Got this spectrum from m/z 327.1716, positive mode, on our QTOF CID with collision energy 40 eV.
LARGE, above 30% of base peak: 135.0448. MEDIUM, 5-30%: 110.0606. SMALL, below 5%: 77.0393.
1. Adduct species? [M+H]+
2. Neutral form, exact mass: 326.1630
3. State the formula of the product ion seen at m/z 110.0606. C6H8NO+
4. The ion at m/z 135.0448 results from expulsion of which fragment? C11H16N2O
5. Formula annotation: C19H22N2O3
6. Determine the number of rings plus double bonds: 10
7. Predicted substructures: amide, methoxy, benzene ring, pyridine, piperidine
8. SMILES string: COc1ccccc1C(=O)N1CCC(Oc2ccncc2C)CC1
